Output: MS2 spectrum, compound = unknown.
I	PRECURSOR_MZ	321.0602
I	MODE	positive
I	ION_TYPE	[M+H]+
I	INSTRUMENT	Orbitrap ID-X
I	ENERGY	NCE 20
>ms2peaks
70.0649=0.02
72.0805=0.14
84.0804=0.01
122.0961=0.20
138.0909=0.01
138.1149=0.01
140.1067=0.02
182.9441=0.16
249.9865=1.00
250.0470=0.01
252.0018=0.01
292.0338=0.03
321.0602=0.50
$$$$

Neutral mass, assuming [M+H]+: 321.0602 - 1.0073 = 320.0529 Da.
Elemental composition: C15H17BrN2O, +1.6 ppm, RDBE 8.
Given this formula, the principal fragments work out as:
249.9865 C11H9BrNO+, loss of pyrrolidine (C4H9N)
182.9441 C7H4BrO+, loss of C8H14N2
122.0961 C8H12N+, loss of C7H6BrNO
72.0805 C4H10N+, loss of C11H8BrNO
Fragment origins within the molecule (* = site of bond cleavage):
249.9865 *CC#CCNC(=O)c1ccc(Br)cc1
182.9441 *C(=O)c1ccc(Br)cc1
122.0961 *CC#CCN1CCCC1
72.0805 *N1CCCC1
Output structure O=C(NCC#CCN1CCCC1)c1ccc(Br)cc1, formula C15H17BrN2O.
